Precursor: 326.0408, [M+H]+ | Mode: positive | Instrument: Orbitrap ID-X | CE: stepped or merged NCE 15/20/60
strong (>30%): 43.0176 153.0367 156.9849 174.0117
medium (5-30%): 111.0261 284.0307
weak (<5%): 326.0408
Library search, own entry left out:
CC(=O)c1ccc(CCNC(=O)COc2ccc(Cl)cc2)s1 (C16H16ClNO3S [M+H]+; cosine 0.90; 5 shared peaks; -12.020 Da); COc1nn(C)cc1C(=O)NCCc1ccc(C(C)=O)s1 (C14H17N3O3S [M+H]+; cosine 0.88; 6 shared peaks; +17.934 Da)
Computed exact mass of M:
325.0340
Which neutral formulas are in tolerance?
C13H9F2N3O3S (+0.8 ppm), C15H13ClFNO2S (-1.3 ppm), C9H13Cl2N5O4 (-2.9 ppm), C8H13ClFN7S2 (-3.4 ppm); 46 CHNOPSFCl formulas within 5 ppm
Proposed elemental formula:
C15H13ClFNO2S
Annotated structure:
c1cc(F)c(C(=O)NCCc2ccc(C(C)=O)s2)c(Cl)c1
